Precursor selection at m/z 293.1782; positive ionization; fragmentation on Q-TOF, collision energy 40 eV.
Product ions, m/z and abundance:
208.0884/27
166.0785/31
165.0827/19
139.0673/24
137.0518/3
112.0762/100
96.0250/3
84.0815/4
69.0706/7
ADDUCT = [M+H]+
FORMULA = C15H21FN4O
NAME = 1-(3-fluoropyridin-2-yl)-4-(piperidine-1-carbonyl)piperazine
SMILES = O=C(N1CCCCC1)N1CCN(c2ncccc2F)CC1
